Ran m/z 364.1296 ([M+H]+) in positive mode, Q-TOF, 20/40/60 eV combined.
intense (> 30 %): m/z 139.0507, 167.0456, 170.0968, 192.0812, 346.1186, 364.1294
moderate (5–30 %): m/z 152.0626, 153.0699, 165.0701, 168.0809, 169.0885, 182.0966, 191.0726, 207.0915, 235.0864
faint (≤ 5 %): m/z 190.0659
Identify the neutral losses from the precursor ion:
H2O (water) to 346.1186
Which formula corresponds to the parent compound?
C20H17N3O4
In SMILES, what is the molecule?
O=C(CN1C(=O)C(=O)N(C2CC2)C1=O)Nc1ccccc1-c1ccccc1
